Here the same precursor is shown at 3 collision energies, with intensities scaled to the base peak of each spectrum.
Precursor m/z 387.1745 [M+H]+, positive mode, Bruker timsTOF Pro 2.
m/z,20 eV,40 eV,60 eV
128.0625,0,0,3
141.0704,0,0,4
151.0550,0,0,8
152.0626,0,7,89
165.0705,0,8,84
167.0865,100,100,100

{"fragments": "167.0865 C13H11+, 165.0705 C13H9+", "formula": "C21H26N2O3S", "smiles": "O=S1(=O)CC(O)C(N2CCN(C(c3ccccc3)c3ccccc3)CC2)C1"}
